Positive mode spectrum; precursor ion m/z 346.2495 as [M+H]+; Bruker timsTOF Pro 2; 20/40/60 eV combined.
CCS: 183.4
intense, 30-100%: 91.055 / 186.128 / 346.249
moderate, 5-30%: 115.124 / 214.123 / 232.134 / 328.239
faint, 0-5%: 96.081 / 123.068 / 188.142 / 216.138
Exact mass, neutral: 345.2416
Which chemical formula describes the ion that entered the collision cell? C20H32N3O2+
Top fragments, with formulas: 328.239 C20H30N3O+; 232.134 C14H18NO2+; 214.123 C14H16NO+; 186.128 C13H16N+; 123.068 C7H9NO+; 115.124 C6H15N2+; 96.081 C6H10N+; 91.055 C7H7+
Which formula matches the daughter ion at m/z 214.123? C14H16NO+
What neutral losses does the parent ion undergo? H2O (water) to 328.239
Characteristic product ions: 91.055 = benzyl/tropylium
Write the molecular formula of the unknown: C20H31N3O2
What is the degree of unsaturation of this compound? 7
Substructures: amide; alcohol; tertiary amine; benzene ring; piperidine
Structure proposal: CN1CCCN(C(=O)CC2(O)CCCN(Cc3ccccc3)C2)CC1
